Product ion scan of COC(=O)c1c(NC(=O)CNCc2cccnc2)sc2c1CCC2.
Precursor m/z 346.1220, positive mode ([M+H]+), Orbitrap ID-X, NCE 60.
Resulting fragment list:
**TALL (30-100%)** 92.0492 [C6H6N+]
**MEDIUM (5-30%)** 121.0757 [C7H9N2+] / 166.0320 [C8H8NOS+]
**SHORT (0-5%)** 65.0383 / 93.0570 [C6H7N+] / 94.0648 [C6H8N+] / 178.0320 [C9H8NOS+]
